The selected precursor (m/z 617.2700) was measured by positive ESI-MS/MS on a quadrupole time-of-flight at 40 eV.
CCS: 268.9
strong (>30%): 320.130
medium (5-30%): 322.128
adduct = [2M+Na]+
neutral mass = 297.1399
formula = C15H23NO3S
